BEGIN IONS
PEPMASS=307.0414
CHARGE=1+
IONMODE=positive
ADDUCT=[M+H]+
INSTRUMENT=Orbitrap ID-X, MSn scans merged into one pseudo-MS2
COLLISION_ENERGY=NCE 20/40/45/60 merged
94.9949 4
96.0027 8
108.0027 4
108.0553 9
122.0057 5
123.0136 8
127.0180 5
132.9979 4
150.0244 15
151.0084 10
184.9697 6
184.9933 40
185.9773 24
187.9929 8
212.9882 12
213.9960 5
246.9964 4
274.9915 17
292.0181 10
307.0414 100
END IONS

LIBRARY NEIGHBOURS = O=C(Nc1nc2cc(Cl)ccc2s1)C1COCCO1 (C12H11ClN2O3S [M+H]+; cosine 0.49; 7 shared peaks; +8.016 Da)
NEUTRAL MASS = 306.0342
FORMULA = C13H11ClN4OS
PRECURSOR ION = C13H12ClN4OS+
NEUTRAL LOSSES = CH3 (a methyl radical) to 292.0181
SMILES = COc1ccc(Cl)c2sc(NCc3ncccn3)nc12
NAME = 7-chloro-4-methoxy-N-[(pyrimidin-2-yl)methyl]-1,3-benzothiazol-2-amine
